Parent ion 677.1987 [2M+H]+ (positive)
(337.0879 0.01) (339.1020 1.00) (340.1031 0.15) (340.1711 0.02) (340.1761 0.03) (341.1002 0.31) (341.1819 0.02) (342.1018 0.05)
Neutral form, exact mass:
338.0946
Based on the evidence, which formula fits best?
C15H16ClFN4O2
Parent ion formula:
C30H33Cl2F2N8O4+
Instrument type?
Bruker timsTOF Pro 2
CE:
20 eV
CCS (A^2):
243.3
